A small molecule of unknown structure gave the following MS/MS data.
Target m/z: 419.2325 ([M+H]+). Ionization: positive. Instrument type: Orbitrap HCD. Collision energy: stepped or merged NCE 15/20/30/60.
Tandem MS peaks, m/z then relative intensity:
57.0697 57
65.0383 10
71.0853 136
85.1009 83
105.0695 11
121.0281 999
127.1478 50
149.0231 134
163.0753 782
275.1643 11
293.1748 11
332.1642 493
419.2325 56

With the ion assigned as [M+H]+, the free molecule has mass 419.2325 - 1.0073 = 418.2252.
Candidates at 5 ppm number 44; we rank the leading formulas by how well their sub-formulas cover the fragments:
C16H28F2N8O3 0.0 ppm, 100%
C26H30N2O3 -1.0 ppm, 100%
C17H32FN6O3P -1.3 ppm, 100%
C18H32ClFN6O2 -1.7 ppm, 100%
Candidate C26H30N2O3 preferred (-1.0 ppm, RDBE 13); candidates such as C16H28F2N8O3 achieve the same coverage only with more heteroatom kinds.
Formulas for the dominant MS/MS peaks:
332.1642 C22H22NO2+, loss of morpholine (C4H9NO)
163.0753 C10H11O2+, loss of C16H20N2O
121.0281 C7H5O2+, loss of C19H26N2O
57.0697 C4H9+, loss of C22H22N2O3
Putative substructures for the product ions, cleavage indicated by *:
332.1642 *C(CNC(=O)c1ccc(OC(C)C)cc1)c1cccc2ccccc12
163.0753 *C(=O)c1ccc(OC(C)C)cc1
121.0281 *Oc1ccc(C(*)=O)cc1
Verdict: CC(C)Oc1ccc(C(=O)NCC(c2cccc3ccccc23)N2CCOCC2)cc1 (formula C26H30N2O3).
